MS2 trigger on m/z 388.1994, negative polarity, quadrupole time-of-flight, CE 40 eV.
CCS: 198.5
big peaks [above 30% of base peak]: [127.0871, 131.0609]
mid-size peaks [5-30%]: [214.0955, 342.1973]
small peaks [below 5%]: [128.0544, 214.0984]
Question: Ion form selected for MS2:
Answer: [M+HCOO]-
Question: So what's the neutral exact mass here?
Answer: 343.2008
Question: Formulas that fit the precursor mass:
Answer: C18H25N5O2 (+1.1 ppm), C12H31Cl2N7 (-1.8 ppm), C15H26FN5O3 (-2.2 ppm), C11H30N5O5P (+8.0 ppm), C13H23F2N9 (-9.5 ppm); 28 CHNOPSFCl formulas within 10 ppm
Question: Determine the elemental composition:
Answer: C18H25N5O2
Question: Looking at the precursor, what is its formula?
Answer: C19H26N5O4-
Question: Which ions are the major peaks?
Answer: 131.0609 C8H7N2-; 127.0871 C6H11N2O-
Question: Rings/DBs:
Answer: 9
Question: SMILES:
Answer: CC(=O)N1CCN(C(=O)NCCCn2c(C)nc3ccccc32)CC1
